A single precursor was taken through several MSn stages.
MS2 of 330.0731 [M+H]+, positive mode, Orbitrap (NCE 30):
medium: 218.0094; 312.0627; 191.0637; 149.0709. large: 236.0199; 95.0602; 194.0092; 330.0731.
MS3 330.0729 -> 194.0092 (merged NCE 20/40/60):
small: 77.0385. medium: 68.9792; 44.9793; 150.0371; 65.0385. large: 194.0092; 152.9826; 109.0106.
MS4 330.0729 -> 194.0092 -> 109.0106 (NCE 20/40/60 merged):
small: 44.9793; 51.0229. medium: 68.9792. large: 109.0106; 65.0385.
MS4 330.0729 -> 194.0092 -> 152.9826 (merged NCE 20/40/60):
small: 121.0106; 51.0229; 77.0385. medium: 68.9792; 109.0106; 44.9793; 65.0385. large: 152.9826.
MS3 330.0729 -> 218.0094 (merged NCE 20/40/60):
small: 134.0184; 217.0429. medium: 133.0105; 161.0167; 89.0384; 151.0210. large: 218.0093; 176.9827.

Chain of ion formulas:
C16H16N3OS2+ -(C7H8N2O)-> C9H8NS2+ -(C3H3NS)-> C6H5S+
C16H16N3OS2+ -(C7H8N2O)-> C9H8NS2+ -(C2H3N)-> C7H5S2+
C16H16N3OS2+ -(C5H8N2O)-> C11H8NS2+
1. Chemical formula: C16H15N3OS2
2. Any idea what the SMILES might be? Cc1nc(-c2cccs2)c(CCC(=O)Nc2ccccn2)s1
